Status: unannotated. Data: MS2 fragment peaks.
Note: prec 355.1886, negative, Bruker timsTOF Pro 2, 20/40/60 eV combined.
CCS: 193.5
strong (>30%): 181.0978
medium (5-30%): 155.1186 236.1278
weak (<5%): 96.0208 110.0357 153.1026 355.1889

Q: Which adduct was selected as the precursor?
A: [M-H]-
Q: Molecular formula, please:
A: C18H24N6O2
Q: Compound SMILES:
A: O=C(CNC(=O)Nc1cn(Cc2ccccc2)nn1)NC1CCCCC1
